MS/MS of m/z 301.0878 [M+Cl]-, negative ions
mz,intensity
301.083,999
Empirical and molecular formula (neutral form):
C14H19ClN2O
Instrument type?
Orbitrap ID-X
CE:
stepped or merged NCE 15/20/60
